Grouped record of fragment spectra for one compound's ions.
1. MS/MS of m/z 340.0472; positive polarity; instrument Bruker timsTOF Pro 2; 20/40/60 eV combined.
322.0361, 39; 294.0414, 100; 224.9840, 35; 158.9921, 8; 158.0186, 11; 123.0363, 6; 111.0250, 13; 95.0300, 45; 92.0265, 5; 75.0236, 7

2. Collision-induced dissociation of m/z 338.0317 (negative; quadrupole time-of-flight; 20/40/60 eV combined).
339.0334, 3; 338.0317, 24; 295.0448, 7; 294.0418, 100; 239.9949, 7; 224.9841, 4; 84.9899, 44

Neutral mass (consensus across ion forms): 339.0399 from 340.0472 as [M+H]+; 339.0390 from 338.0317 as [M-H]-
MolecularFormula:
C12H12F3NO5S
Annotated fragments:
from the [M-H]- precursor, 294.0418 C11H11F3NO3S-; 239.9949 C7H5F3NO3S-; 224.9841 C7H4F3O3S-; 84.9899 CF3O-
Top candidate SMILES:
O=C(O)C1CCN(S(=O)(=O)c2ccccc2OC(F)(F)F)C1
